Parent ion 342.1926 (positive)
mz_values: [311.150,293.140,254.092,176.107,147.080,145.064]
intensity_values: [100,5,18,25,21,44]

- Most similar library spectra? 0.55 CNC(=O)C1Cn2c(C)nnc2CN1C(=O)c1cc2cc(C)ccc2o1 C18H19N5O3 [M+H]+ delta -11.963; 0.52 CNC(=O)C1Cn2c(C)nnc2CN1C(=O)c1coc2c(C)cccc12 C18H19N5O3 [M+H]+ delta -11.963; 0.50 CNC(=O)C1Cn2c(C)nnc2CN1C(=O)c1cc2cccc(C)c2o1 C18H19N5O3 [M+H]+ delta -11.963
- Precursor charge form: [M+H]+
- Give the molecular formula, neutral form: C18H23N5O2
- Which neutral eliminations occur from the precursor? CH5N (methylamine) to 311.150
- What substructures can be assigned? amide, secondary amine, benzene ring, pyrazole
- Proposed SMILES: CNCc1c(C)cc(C(=O)Nc2cn[nH]c2C(=O)NC2CC2)cc1C
- Instrument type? Orbitrap ID-X
- Collision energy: NCE 20%
